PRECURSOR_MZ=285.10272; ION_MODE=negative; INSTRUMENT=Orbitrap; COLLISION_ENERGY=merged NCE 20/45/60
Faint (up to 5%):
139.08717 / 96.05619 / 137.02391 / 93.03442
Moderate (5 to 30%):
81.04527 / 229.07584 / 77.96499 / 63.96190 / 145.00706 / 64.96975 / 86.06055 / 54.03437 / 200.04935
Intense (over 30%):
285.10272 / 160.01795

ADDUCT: [M-H]-
FORMULA: C11H18N4O3S
GROUPS: amide, sulfonamide, pyrrolidine, pyrazole
SMILES: CCC(=O)N1CCC(NS(=O)(=O)c2ccnn2C)C1
